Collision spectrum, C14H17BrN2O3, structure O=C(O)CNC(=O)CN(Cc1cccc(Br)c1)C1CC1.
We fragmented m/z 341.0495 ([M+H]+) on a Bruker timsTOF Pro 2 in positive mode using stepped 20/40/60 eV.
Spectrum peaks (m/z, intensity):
341.050 19 C14H18BrN2O3+
238.023 13 C11H13BrN+
171.078 3 C7H11N2O3+
168.965 100 C7H6Br+
130.078 2 C10H10+
90.047 17 C7H6+
89.040 9 C7H5+
